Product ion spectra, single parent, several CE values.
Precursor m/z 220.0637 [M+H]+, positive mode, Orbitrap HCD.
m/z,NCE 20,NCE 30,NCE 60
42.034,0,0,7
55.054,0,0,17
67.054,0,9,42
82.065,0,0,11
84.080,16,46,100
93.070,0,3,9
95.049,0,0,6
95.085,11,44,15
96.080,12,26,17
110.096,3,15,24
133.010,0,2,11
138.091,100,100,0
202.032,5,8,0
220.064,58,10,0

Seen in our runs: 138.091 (C8H12NO+) tops the low-energy scan, 84.080 (C5H10N+) tops the high-energy scan.
FRAGMENTS: 138.091 C8H12NO+, 110.096 C7H12N+, 96.080 C6H10N+, 95.085 C7H11+, 84.080 C5H10N+, 82.065 C5H8N+, 67.054 C5H7+, 55.054 C4H7+
FORMULA: C8H13NO4S
SMILES: CC12CCCN1S(=O)(=O)C(C(=O)O)C2
